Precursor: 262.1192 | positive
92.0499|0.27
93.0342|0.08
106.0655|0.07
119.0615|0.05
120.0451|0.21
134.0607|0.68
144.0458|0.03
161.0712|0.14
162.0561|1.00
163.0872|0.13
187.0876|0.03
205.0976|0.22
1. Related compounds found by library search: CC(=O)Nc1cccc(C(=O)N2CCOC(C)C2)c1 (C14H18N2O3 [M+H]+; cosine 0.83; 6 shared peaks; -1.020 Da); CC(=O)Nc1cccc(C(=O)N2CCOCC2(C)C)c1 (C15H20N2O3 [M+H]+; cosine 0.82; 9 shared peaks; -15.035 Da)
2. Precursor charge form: [M+H]+
3. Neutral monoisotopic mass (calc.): 261.1113
4. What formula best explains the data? C13H15N3O3
5. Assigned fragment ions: 162.0561 C9H8NO2+, 134.0607 C8H8NO+, 92.0499 C6H6N+
6. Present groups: amide, lactam, benzene ring, piperazine
7. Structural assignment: CC(=O)Nc1cccc(C(=O)N2CCNC(=O)C2)c1
8. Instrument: Bruker timsTOF Pro 2
9. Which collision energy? 40 eV
10. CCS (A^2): 154.7
